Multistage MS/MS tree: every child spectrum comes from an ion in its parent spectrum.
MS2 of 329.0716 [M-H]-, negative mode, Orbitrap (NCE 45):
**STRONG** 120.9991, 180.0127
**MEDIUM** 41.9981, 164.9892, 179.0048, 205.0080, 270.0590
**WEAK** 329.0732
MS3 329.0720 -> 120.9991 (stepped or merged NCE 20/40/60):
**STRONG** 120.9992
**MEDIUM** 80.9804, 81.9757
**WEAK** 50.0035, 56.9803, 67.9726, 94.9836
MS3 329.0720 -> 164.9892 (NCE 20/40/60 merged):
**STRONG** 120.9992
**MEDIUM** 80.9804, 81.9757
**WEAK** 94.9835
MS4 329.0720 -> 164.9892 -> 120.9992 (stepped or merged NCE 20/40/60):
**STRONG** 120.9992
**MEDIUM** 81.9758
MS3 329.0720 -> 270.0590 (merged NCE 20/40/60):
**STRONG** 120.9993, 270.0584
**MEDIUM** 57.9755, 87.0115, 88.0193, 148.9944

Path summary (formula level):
C15H13N4O3S- -(C9H10N3O3)-> C6H3NS-
C15H13N4O3S- -(C8H10N3O)-> C7H3NO2S- -(CO2)-> C6H3NS-
{"formula": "C15H14N4O3S", "smiles": "COC(=O)c1cc2[nH]c(C(=O)N3Cc4cnn(C)c4C3)cc2s1"}
